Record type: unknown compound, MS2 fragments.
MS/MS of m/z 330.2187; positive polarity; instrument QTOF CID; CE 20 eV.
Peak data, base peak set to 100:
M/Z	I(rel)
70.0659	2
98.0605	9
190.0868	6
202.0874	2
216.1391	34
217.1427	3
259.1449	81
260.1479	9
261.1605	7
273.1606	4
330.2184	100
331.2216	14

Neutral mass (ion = [M+H]+): 330.2187 - 1.0073 = 329.2114 Da.
How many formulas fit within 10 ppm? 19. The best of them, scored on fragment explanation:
C11H29ClFN7O +2.5 ppm, 50%
C10H29FN7O2P +3.0 ppm, 78%
C19H27N3O2 +3.3 ppm, 83%
C9H25F2N9O2 +4.5 ppm, 77%
C19H27N3O2 is favoured by the fragmentation data (+3.3 ppm; RDBE 8).
Candidate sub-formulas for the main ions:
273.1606 C16H21N2O2+, loss of C3H7N
261.1605 C15H21N2O2+, loss of C4H7N
259.1449 C15H19N2O2+, loss of C4H9N
216.1391 C14H18NO+, loss of C5H10N2O
190.0868 C11H12NO2+, loss of C8H16N2
98.0605 C5H8NO+, loss of C14H20N2O
The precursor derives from 1-[1-cyclopropyl-2-(3-methoxyphenyl)pyrrolidin-3-yl]-3-methyl-3-(prop-2-en-1-yl)urea (C19H27N3O2), SMILES C=CCN(C)C(=O)NC1CCN(C2CC2)C1c1cccc(OC)c1.
